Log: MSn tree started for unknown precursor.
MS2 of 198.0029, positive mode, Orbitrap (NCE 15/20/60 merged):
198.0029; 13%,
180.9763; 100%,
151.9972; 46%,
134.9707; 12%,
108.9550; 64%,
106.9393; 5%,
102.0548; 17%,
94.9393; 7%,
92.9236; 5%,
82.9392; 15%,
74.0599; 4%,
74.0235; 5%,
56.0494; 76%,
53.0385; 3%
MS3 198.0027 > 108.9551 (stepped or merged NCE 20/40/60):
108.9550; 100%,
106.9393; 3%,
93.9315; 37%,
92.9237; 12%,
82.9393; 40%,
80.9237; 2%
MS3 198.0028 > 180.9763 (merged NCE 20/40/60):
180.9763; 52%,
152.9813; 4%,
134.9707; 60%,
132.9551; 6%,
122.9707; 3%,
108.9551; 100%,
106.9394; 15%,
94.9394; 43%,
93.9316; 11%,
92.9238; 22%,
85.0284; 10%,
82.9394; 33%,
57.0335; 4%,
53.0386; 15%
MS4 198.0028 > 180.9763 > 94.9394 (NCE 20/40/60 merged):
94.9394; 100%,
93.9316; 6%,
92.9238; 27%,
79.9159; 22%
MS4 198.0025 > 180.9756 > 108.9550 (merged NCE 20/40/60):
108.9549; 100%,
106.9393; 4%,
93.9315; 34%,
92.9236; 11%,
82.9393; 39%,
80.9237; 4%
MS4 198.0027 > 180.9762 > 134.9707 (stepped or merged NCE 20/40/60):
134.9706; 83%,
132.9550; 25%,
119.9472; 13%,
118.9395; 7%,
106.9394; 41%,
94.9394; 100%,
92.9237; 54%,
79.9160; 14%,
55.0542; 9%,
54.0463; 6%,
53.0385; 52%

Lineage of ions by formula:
C5H12NO2Se+ -(C3H7NO2)-> C2H5Se+
C5H12NO2Se+ -(H3N)-> C5H9O2Se+ -(C4H6O2)-> CH3Se+
C5H12NO2Se+ -(H3N)-> C5H9O2Se+ -(C3H4O2)-> C2H5Se+
C5H12NO2Se+ -(H3N)-> C5H9O2Se+ -(CH2O2)-> C4H7Se+
Question: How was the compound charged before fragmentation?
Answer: [M+H]+
Question: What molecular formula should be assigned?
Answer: C5H11NO2Se
Question: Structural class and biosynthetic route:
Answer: Amino acids and Peptides > Small peptides
Question: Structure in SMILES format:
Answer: C[Se]CCC(N)C(=O)O
Question: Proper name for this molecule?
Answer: L-selenomethionine
